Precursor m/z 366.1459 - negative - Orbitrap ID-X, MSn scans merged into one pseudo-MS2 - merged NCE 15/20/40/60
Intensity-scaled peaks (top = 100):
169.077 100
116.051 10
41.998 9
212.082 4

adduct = [M+HCOO]-
candidate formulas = C19H19N3O2 (-0.1 ppm), C11H20F5N3O2 (+0.4 ppm), C16H23ClF3N (+1.8 ppm), C12H19N9S (-2.2 ppm), C8H22ClF2N7O2 (-4.5 ppm); 17 CHNOPSFCl formulas within 5 ppm
formula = C19H19N3O2
groups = carbamate; benzene ring; imidazole
smiles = CC(NC(=O)OCc1ccccc1)c1ncc(-c2ccccc2)[nH]1
